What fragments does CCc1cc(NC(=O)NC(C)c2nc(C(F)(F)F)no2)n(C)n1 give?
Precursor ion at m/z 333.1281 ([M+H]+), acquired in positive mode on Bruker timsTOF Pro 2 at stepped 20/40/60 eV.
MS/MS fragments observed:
96.056[4]
98.072[3]
111.079[2]
124.051[19]
126.103[12]
152.083[100]
333.129[27]
